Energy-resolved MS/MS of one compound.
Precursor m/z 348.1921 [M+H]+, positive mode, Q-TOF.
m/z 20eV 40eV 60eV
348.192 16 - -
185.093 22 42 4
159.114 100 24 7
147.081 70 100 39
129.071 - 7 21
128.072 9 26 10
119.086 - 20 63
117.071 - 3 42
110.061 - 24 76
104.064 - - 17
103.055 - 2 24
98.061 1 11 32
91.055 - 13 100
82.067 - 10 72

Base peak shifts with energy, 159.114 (C7H15N2O2+) first, then 91.055 (C7H7+) at the top of the ramp.
{"fragments": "185.093 C8H13N2O3+; 159.114 C7H15N2O2+; 147.081 C10H11O+; 129.071 C10H9+; 128.072 C6H10NO2+; 119.086 C9H11+; 117.071 C9H9+; 110.061 C6H8NO+", "formula": "C18H25N3O4", "smiles": "CNC(=O)CC1CN(C(=O)NCc2ccc3c(c2)CCOC3)CC1O"}
